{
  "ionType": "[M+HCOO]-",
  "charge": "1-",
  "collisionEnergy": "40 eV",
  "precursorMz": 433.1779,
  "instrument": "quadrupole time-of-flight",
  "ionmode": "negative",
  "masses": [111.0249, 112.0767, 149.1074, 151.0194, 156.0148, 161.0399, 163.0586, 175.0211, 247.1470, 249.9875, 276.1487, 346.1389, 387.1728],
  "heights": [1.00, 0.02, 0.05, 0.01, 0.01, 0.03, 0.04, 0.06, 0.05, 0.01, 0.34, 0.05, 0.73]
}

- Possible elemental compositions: C21H25FN2O4 (-0.4 ppm), C16H34ClO6P (+4.0 ppm), C20H28F3O2P (+4.6 ppm), C21H25F5O (-7.4 ppm), C12H21F5N8O (+9.9 ppm); 95 CHNOPSFCl formulas within 10 ppm
- Molecular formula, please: C21H25FN2O4
- Annotated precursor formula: C22H26FN2O6-
- Label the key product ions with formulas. 387.1728 C21H24FN2O4-; 149.1074 C9H13N2-; 111.0249 C6H4FO-
- Proposed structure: CC(C)C(=O)NC1CCN(C(=O)c2ccc(COc3ccc(F)cc3)o2)CC1
